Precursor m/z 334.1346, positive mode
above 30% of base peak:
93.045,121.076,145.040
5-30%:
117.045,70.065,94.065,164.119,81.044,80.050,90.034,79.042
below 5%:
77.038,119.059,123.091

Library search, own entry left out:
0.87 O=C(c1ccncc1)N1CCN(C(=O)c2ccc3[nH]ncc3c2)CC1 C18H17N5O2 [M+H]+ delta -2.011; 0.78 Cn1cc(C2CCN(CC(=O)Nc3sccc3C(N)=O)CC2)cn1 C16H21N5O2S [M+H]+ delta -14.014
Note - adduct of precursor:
[M+H]+
Which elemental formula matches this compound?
C15H19N5O2S
PRECURSOR_FORMULA:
C15H20N5O2S+
Deduced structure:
NC(=O)c1ccsc1NC(=O)CN1CCC(c2cn[nH]c2)CC1
Which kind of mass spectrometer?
Bruker timsTOF Pro 2
Which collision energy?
60 eV
CCS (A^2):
186.7
